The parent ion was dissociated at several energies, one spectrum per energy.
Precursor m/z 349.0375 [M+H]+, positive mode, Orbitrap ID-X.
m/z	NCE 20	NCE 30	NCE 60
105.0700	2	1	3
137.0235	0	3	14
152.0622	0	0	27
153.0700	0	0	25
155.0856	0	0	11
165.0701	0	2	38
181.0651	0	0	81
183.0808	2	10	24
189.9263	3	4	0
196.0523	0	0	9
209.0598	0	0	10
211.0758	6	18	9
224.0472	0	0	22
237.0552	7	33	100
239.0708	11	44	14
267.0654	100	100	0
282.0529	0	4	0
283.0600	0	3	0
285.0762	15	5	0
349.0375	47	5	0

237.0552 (C15H9O3+) becomes the base peak at high energy, while 267.0654 (C16H11O4+) holds that role at low energy.
Q: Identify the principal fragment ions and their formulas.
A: 267.0654 C16H11O4+; 239.0708 C15H11O3+; 237.0552 C15H9O3+; 224.0472 C14H8O3+; 211.0758 C14H11O2+; 209.0598 C14H9O2+
Q: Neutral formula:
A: C16H12O7S
Q: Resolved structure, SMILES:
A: COc1ccc(-c2coc3cc(O)ccc3c2=O)cc1S(=O)(=O)O
